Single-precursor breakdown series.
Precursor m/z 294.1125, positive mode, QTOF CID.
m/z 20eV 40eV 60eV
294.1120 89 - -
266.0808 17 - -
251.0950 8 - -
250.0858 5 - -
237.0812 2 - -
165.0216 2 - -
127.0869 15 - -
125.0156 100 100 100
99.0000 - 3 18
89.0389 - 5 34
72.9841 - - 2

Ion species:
[M+H]+
Identify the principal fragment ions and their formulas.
266.0808 C11H13ClN5O+; 125.0156 C7H6Cl+; 89.0389 C7H5+
Proposed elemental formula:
C13H16ClN5O
Please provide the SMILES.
Clc1cccc(Cn2nnnc2N2CCCOCC2)c1
